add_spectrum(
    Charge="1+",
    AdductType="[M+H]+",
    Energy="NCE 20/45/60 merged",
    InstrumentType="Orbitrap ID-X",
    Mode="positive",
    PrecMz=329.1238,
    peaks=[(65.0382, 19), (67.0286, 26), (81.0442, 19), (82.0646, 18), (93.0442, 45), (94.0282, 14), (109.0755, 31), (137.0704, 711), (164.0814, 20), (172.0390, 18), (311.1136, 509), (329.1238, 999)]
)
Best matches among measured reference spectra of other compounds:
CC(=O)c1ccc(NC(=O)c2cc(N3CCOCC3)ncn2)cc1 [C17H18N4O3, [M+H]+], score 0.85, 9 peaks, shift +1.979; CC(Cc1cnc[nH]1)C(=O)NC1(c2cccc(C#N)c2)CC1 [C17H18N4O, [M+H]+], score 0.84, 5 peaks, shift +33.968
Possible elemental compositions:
C10H17N8O3P (+1.2 ppm), C16H16N4O4 (-1.9 ppm), C17H17FN4S (+2.2 ppm); 29 CHNOPSFCl formulas within 5 ppm
So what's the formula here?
C16H16N4O4
Main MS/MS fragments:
311.1136 C16H15N4O3+
Anyone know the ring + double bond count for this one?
11
Structure, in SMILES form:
O=C(Nc1ccc2c(c1)OCO2)c1cc(N2CCOCC2)ncn1
